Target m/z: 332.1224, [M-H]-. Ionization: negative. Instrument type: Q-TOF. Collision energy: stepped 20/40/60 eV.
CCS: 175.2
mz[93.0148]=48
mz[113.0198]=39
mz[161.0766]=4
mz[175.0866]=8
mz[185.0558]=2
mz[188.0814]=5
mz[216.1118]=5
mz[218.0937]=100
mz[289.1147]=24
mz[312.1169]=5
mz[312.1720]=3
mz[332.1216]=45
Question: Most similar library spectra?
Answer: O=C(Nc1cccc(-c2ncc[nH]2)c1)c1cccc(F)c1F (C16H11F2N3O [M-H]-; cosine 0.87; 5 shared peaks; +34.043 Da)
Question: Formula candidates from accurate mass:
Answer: C19H21ClFNO (+0.3 ppm), C17H17F2N3O2 (+2.4 ppm), C8H21ClFN7O4 (-9.3 ppm), C16H25ClFNOS (-9.8 ppm); 54 CHNOPSFCl formulas within 10 ppm
Question: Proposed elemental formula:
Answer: C17H17F2N3O2
Question: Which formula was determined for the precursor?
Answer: C17H16F2N3O2-
Question: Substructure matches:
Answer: amide; aniline nitrogen; benzene ring; aryl fluoride
Question: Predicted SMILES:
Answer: CN(CC(N)=O)C(=O)c1cccc(NCc2cc(F)ccc2F)c1
